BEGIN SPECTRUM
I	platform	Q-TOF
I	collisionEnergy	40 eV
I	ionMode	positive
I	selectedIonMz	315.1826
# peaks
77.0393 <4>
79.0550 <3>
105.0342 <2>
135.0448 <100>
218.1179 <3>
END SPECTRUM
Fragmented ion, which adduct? [M+H]+
What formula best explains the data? C17H22N4O2
Assigned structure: Cc1nc(C)n(CC2CCCN2Cc2cccc3c2OCO3)n1
